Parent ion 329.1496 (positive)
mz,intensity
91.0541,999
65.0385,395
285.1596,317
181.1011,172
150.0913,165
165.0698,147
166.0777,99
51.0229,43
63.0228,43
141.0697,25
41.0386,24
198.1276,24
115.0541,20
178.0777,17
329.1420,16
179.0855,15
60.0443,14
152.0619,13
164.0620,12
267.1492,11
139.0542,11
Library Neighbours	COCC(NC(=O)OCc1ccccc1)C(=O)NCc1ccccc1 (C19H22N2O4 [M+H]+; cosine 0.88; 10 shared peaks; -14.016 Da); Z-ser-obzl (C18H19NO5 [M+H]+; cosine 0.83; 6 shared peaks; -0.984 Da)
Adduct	[M+H]+
Neutral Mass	328.1423
Candidate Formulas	C18H20N2O4 (+0.1 ppm), C11H17F5N6 (-3.5 ppm), C12H29N2O2PS2 (+4.6 ppm); 26 CHNOPSFCl formulas within 5 ppm
Formula	C18H20N2O4
Diagnostic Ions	91.0541 = benzyl/tropylium
Smiles	O=C(NC(CO)C(=O)NCc1ccccc1)OCc1ccccc1
Instrument	Orbitrap ID-X, MSn scans merged into one pseudo-MS2
Collision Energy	NCE 15/20/40/60 merged
